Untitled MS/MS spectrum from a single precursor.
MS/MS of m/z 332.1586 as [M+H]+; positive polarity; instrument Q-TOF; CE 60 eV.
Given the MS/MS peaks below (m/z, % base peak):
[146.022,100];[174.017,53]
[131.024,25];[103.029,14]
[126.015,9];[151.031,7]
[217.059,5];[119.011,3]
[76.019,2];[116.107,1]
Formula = C15H20F3N3O2
Name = N-[2-(2,2-dimethylmorpholin-4-yl)ethyl]-4-(trifluoromethyl)pyridine-3-carboxamide
Smiles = CC1(C)CN(CCNC(=O)c2cnccc2C(F)(F)F)CCO1
